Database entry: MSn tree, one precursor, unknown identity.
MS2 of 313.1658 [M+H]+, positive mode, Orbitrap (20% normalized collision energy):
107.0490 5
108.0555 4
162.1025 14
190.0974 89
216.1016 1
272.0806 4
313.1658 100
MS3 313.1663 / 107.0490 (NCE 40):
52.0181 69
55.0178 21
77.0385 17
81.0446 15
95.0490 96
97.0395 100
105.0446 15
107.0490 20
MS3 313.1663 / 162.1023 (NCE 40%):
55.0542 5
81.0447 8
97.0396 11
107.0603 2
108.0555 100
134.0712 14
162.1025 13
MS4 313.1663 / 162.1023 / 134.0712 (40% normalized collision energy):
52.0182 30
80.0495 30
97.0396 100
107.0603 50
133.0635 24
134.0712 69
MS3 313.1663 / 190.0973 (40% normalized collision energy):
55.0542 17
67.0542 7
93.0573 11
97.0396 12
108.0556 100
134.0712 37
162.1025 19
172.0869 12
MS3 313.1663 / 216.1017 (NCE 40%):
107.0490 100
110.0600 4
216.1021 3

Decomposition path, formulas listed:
C17H21N4O2+, minus C10H14N4O gives C7H7O+
C17H21N4O2+, minus C8H9NO2 gives C9H12N3+, minus C2H4 gives C7H8N3+
C17H21N4O2+, minus C7H9NO gives C10H12N3O+
C17H21N4O2+, minus C4H7N3 gives C13H14NO2+
Assigned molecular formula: C17H20N4O2. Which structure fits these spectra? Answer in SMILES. O=C(NCc1cccc(O)c1)C1CCN(c2cnccn2)CC1.
